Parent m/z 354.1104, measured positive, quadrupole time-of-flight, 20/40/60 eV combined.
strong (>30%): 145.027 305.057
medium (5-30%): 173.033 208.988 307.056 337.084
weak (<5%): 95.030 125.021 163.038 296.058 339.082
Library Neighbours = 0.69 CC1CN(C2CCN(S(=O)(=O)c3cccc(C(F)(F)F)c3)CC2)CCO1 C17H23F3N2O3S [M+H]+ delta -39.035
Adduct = [M+NH4]+
Candidate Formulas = C13H15F3N2O3S (+3.1 ppm), C24H10F2 (+4.5 ppm), C13H21O6PS (-9.1 ppm); 106 CHNOPSFCl formulas within 10 ppm
Formula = C13H15F3N2O3S
Fragments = 305.057 C12H12F3N2O2S+; 208.988 C7H4F3O2S+; 145.027 C7H4F3+
Groups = methoxy, nitrile, sulfonamide, benzene ring, trifluoromethyl
Smiles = COCCN(CCC#N)S(=O)(=O)c1cccc(C(F)(F)F)c1
Name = N-(2-cyanoethyl)-N-(2-methoxyethyl)-3-(trifluoromethyl)benzene-1-sulfonamide
